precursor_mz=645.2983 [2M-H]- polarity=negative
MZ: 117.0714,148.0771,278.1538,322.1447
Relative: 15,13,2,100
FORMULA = C20H21NO3
SMILES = Cc1cccc(C(=O)N2CC(C(=O)O)C(c3ccccc3)C2)c1C
NAME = rac-(3R,4R)-1-(2,3-dimethylbenzoyl)-4-phenylpyrrolidine-3-carboxylic acid
INSTRUMENT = Bruker timsTOF Pro 2
COLLISION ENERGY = stepped 20/40/60 eV
CCS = 255.8
